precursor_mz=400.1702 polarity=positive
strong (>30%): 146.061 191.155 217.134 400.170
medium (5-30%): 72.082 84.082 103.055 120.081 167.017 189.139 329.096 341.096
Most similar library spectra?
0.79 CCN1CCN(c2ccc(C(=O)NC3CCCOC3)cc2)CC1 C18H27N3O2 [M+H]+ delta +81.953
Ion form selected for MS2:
[M+H]+
Determine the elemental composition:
C21H25N3O3S
Propose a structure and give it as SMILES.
CCN1CCN(c2ccc(C(=O)NC3CS(=O)(=O)c4ccccc43)cc2)CC1
Name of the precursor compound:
N-(1,1-dioxo-2,3-dihydro-1lambda6-benzothiophen-3-yl)-4-(4-ethylpiperazin-1-yl)benzamide
Instrument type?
Bruker timsTOF Pro 2
Collision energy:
40 eV
Collision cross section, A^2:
211.7
